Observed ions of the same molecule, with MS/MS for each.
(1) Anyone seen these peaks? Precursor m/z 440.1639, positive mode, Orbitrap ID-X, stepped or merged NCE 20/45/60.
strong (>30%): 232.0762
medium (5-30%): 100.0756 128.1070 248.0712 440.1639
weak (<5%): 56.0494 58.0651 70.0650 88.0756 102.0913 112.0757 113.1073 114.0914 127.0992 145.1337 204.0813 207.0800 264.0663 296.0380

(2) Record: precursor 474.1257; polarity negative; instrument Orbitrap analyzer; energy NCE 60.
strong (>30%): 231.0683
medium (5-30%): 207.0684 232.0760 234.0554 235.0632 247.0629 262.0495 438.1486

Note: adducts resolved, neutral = 439.1566 from 440.1639 as [M+H]+, 439.1563 from 474.1257 as [M+Cl]-.
Assigned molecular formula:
C23H25N3O4S
Product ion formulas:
from the [M+Cl]- precursor, 438.1486 C23H24N3O4S-
Give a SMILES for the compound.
C1COCCN1CCCNS(=O)(=O)c1ccc2c(c1)Cc1c-2[nH]c(=O)c2ccccc12
